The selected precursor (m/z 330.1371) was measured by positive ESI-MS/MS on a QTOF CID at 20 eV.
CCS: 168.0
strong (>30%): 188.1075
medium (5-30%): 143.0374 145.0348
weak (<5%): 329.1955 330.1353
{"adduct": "[M+H]+", "neutral_mass": "329.1295", "formula": "C18H20ClN3O", "fragments": "188.1075 C12H14NO+; 143.0374 C6H8ClN2+", "smiles": "CC(NCc1ccncc1Cl)c1cccc(N2CCCC2=O)c1"}
